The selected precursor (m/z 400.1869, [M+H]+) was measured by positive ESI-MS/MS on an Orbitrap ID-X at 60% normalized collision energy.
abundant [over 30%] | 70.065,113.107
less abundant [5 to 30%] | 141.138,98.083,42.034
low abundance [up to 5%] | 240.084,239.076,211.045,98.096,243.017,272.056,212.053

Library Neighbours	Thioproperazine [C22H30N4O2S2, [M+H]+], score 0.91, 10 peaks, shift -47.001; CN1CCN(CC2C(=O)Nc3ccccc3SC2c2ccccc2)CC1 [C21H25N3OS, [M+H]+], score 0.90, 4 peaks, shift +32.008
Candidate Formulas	C20H31FNO2PS (-0.2 ppm), C21H25N3O5 (+0.5 ppm), C22H29N3S2 (-1.7 ppm), C16H26ClN7O3 (+2.7 ppm), C14H28ClF2N7S (+3.2 ppm); 43 CHNOPSFCl formulas within 5 ppm
Formula	C22H29N3S2
Precursor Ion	C22H30N3S2+
Groups	tertiary amine; aniline nitrogen; thioether; benzene ring; piperazine
Name	thiethylperazine
Smiles	C(CN1CCN(C)CC1)CN1c2ccccc2Sc2ccc(SCC)cc21
